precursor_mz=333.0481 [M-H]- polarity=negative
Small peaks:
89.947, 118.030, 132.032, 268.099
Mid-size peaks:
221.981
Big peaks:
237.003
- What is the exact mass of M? 334.0558
- Which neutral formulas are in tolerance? C14H14N4O2S2 (-1.3 ppm), C8H16F2N4O4S2 (-8.2 ppm), C10H20Cl2N2O4S (+9.9 ppm); 108 CHNOPSFCl formulas within 10 ppm
- Predicted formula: C14H14N4O2S2
- Fragment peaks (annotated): 221.981 C8H4N3OS2-
- Structure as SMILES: c1(Nc2ccc(OC)cc2)nnc(SCc2ncc(C)o2)s1
- Assigned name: N-(4-methoxyphenyl)-5-{[(5-methyl-1,3-oxazol-2-yl)methyl]sulfanyl}-1,3,4-thiadiazol-2-amine
- Instrument: Bruker timsTOF Pro 2
- Energy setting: stepped 20/40/60 eV
- Collision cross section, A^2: 253.9
